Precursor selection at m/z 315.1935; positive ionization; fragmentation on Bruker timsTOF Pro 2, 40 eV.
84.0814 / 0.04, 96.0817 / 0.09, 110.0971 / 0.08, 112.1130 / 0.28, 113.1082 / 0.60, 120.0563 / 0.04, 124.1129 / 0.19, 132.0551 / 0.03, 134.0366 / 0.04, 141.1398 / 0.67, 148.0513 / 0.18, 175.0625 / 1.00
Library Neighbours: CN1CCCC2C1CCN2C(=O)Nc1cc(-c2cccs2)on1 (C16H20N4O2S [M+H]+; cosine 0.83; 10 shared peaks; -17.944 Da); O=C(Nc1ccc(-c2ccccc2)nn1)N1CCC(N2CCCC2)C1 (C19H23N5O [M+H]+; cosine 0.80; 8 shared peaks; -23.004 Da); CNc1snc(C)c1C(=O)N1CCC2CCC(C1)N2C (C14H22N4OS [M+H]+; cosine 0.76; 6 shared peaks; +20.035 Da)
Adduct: [M+H]+
Formula: C16H22N6O
Fragments: 175.0625 C8H7N4O+; 141.1398 C8H17N2+; 124.1129 C8H14N+; 113.1082 C6H13N2+; 112.1130 C7H14N+
Rdbe: 9
Smiles: CN1CCCC2C1CCN2C(=O)c1c[nH]nc1-c1cnn(C)c1
Name: 1'-methyl-4-{4-methyl-octahydro-1H-pyrrolo[3,2-b]pyridine-1-carbonyl}-1H,1'H-3,4'-bipyrazole
